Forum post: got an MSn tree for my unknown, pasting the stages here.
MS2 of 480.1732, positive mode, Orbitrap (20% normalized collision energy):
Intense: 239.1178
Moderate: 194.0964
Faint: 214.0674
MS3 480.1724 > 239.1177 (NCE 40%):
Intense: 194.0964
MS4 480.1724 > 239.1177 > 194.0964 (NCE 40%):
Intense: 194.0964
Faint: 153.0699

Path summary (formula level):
C26H24F2N3O4+ -(C11H9F2NO3)-> C15H15N2O+ -(CH3NO)-> C14H12N+
- Which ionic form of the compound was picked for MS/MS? [M+H]+
- Which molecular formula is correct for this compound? C26H23F2N3O4
- Ontology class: Organic acids and derivatives > Carboxylic acids and derivatives > Amino acids, peptides, and analogues
- Assigned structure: CC(NC(=O)C(O)c1cc(F)cc(F)c1)C(=O)NC1C(=O)N(C)c2ccccc2-c2ccccc21
